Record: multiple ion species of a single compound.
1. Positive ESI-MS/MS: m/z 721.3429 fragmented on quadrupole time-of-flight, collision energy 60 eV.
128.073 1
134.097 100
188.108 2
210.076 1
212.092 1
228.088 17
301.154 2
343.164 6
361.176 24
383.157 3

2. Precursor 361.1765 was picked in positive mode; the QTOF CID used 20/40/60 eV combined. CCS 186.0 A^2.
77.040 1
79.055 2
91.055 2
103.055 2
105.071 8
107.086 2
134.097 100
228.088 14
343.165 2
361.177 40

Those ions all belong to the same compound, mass 360.1678 from 721.3429 as [2M+H]+; 360.1692 from 361.1765 as [M+H]+.
Q: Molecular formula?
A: C19H24N2O5
Q: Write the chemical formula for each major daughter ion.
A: from the [2M+H]+ precursor, 361.176 C19H25N2O5+; 343.164 C19H23N2O4+; 228.088 C10H14NO5+; 134.097 C9H12N+
Q: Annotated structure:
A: Cc1cccc(N2CC(C(=O)N3CCOC(CC(=O)O)C3)CC2=O)c1C
Q: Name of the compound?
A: 2-{4-[1-(2,3-dimethylphenyl)-5-oxopyrrolidine-3-carbonyl]morpholin-2-yl}acetic acid
